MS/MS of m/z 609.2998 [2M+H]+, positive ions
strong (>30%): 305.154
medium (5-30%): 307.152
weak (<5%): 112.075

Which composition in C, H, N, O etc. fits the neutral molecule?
C13H24N2O4S
Ring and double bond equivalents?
3
Report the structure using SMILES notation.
CN(CCN1CCCC1=O)S(=O)(=O)CC1CCC(C)O1
Putative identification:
N-methyl-1-(5-methyloxolan-2-yl)-N-[2-(2-oxopyrrolidin-1-yl)ethyl]methanesulfonamide
Instrument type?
Bruker timsTOF Pro 2
Collision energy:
20 eV
CCS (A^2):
244.1
